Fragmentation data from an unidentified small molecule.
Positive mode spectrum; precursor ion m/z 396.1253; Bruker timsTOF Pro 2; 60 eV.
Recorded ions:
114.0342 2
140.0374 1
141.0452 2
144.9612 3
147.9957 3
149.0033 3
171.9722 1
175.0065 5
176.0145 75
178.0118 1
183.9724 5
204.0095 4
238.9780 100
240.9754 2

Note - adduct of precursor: [M+H]+
Formula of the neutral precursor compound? C19H23Cl2N3O2
Tentative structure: CC(C)COC1CCN(C(=O)c2ccn(-c3ccc(Cl)c(Cl)c3)n2)CC1
Annotated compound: 1-[1-(3,4-dichlorophenyl)-1H-pyrazole-3-carbonyl]-4-(2-methylpropoxy)piperidine
